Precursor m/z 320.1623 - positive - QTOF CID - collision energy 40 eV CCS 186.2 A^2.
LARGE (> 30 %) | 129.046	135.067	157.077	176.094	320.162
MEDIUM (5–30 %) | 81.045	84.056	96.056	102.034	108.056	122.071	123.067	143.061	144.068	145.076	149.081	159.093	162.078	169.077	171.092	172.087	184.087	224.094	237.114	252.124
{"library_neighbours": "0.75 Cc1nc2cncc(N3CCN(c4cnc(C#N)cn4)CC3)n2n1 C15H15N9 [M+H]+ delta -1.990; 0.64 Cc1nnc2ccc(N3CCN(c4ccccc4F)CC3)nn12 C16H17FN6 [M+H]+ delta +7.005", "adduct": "[M+H]+", "neutral_mass": "319.1545", "formula": "C17H17N7", "precursor_ion": "C17H18N7+", "fragments": "176.094 C8H10N5+, 157.077 C10H9N2+, 129.046 C8H5N2+", "smiles": "Cc1nc2cncc(N3CCN(c4ccc(C#N)cc4)CC3)n2n1"}
